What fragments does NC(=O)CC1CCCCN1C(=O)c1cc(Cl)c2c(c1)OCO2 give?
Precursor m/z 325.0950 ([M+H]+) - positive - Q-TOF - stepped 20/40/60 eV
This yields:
72.9839: 3, 84.0808: 6 <C5H10N+>, 99.0000: 19 <C5H4Cl+>, 154.9900: 25 <C7H4ClO2+>, 182.9849: 100 <C8H4ClO3+>, 266.0582: 28 <C13H13ClNO3+>, 308.0691: 33 <C15H15ClNO4+>
CCS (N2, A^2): 172.7
